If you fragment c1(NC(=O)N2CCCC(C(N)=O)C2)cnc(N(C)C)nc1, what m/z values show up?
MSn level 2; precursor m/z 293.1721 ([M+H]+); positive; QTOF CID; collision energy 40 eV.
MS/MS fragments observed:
| Mass | RelativeIntensity | Ion |
| ----- | ----- | ----- |
| 84.081 | 6 | C5H10N+ |
| 112.076 | 3 | C6H10NO+ |
| 122.035 | 8 | C5H4N3O+ |
| 150.054 | 16 |  |
| 163.062 | 8 | C7H7N4O+ |
| 165.078 | 100 | C7H9N4O+ |
CCS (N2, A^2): 170.5
